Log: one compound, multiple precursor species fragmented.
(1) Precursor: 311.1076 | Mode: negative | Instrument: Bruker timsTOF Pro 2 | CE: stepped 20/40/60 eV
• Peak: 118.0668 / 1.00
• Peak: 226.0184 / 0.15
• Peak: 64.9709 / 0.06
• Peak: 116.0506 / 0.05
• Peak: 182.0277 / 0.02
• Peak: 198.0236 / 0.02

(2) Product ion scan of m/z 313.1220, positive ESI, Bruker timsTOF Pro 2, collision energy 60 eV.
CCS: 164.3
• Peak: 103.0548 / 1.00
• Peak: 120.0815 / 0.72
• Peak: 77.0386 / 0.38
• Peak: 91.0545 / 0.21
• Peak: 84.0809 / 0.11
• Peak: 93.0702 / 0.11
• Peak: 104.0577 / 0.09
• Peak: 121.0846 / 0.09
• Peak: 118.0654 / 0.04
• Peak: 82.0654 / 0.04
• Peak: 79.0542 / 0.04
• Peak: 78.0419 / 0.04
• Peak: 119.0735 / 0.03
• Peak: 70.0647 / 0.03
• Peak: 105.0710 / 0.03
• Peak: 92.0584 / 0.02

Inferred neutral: 312.1149 from 311.1076 as [M-H]-; 312.1147 from 313.1220 as [M+H]+
What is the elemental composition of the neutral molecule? C14H20N2O4S
Determine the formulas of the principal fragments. from the [M-H]- precursor, 226.0184 C9H8NO4S-; 118.0668 C8H8N-; 116.0506 C8H6N-; 64.9709 HO2S-
Connectivity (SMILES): CC1CCCN1S(=O)(=O)NC(Cc1ccccc1)C(=O)O
Title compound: (2R)-2-{[(2-methylpyrrolidin-1-yl)sulfonyl]amino}-3-phenylpropanoic acid
